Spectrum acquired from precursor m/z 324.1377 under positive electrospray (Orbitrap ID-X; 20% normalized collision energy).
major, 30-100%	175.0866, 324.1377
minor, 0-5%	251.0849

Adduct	[M+H]+
Neutral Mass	323.1304
Candidate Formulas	C15H21N3O3S (+0.2 ppm), C16H14FN7 (+2.9 ppm), C12H19F6NO2 (-4.9 ppm); 20 CHNOPSFCl formulas within 5 ppm
Formula	C15H21N3O3S
Fragments	175.0866 C10H11N2O+
Smiles	CS(=O)(=O)C1CCN(C(=O)c2cccnc2N2CCCC2)C1
